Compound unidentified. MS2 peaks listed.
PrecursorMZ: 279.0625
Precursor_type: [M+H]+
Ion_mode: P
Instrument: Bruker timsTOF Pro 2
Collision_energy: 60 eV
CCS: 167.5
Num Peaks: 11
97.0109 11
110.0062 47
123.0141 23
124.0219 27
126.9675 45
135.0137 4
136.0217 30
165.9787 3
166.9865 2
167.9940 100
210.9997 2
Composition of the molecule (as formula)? C13H14N2OS2. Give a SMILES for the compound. CC(NC(=O)c1cnc(-c2ccsc2)s1)C1CC1.
